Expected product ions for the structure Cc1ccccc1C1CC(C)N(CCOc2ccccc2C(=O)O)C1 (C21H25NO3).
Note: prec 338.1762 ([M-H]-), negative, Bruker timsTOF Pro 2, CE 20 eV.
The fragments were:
30-100%: 93.035 [C6H5O-],131.087 [C10H11-],174.129 [C12H16N-],338.177 [C21H24NO3-]
5-30%: 145.101 [C11H13-]
0-5%: 294.182
Collision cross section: 184.9
